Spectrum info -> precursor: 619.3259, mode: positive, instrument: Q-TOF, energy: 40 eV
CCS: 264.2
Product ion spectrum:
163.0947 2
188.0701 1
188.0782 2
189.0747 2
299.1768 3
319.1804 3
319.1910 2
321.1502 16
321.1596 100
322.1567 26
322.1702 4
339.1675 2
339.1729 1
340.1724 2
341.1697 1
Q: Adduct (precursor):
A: [2M+Na]+
Q: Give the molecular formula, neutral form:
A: C18H22N2O2
Q: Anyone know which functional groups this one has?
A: amide; lactam; benzene ring
Q: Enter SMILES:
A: CC1(C)C(=O)Nc2cc(C(=O)NCC3(C4CC4)CC3)ccc21
Q: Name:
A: N-({[1,1'-bi(cyclopropane)]-1-yl}methyl)-3,3-dimethyl-2-oxo-2,3-dihydro-1H-indole-6-carboxamide
